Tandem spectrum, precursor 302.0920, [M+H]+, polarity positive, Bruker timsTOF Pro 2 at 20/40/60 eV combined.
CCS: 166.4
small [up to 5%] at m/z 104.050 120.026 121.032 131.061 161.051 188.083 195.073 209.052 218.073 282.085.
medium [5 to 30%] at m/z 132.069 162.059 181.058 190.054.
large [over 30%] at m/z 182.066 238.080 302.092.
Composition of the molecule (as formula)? C13H11F4N3O
Translate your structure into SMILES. Cn1c(C(F)F)nc2cc(C(=O)N3CC(F)(F)C3)ccc21
Compound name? 5-(3,3-difluoroazetidine-1-carbonyl)-2-(difluoromethyl)-1-methyl-1H-1,3-benzodiazole
